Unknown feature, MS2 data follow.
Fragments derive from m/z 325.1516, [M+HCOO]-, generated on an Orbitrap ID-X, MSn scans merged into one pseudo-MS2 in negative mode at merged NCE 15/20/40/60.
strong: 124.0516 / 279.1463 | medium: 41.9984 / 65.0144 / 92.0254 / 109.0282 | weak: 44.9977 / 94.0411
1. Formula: C13H20N4O3
2. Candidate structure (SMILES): COc1nccc(NC(=O)NC2CCOC(C)(C)C2)n1
